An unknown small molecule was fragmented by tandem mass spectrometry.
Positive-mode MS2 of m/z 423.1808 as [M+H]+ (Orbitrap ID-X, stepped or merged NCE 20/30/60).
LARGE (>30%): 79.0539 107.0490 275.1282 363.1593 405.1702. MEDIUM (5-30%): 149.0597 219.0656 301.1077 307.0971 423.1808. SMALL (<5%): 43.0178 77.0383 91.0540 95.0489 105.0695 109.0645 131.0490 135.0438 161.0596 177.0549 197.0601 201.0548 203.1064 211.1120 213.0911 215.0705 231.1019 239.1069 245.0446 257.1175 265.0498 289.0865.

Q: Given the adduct [M+H]+, what is the neutral mass? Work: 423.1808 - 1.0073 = 422.1735 Da.
5 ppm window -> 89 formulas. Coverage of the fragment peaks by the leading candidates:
C25H26O6 +1.4 ppm, 98%
C13H27ClN10O2S +1.8 ppm, 96%
C23H28F2O3S +1.9 ppm, 98%
C12H27N10O3PS +2.2 ppm, 91%
C15H24F2N6O6 +2.3 ppm, 95%
Parsimony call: C25H26O6 (+1.4 ppm, RDBE 13) beats C23H28F2O3S, which covers the fragments equally but needs more heteroatom kinds.
Assign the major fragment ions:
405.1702 C25H25O5+, loss of water (H2O)
363.1593 C23H23O4+, loss of acetic acid (C2H4O2)
307.0971 C19H15O4+, loss of C6H12O2
301.1077 C17H17O5+, loss of C8H10O
275.1282 C16H19O4+, loss of C9H8O2
239.1069 C16H15O2+, loss of C9H12O4
219.0656 C12H11O4+, loss of C13H16O2
149.0597 C9H9O2+, loss of C16H18O4
79.0539 C6H7+, loss of C19H20O6
Portions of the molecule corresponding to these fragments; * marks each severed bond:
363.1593 *C(c1ccccc1)c1c2c(c(O)c3c1OC(C)C(C)C3=O)C=CC(C)(C)O2
275.1282 *c1c2c(c(O)c3c1OC(C)C(C)C3=O)C=CC(C)(C)O2
149.0597 *C(CC(=O)O)c1ccccc1
79.0539 *c1ccccc1
Structural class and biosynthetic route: Shikimates and Phenylpropanoids > Coumarins
What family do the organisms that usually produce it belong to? Calophyllaceae
Final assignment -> 3-[(7S,8S)-5-hydroxy-2,2,7,8-tetramethyl-6-oxo-7,8-dihydropyrano[3,2-g]chromen-10-yl]-3-phenylpropanoic acid, C25H26O6, CC1Oc2c(c(O)c3c(c2C(CC(=O)O)c2ccccc2)OC(C)(C)C=C3)C(=O)C1C
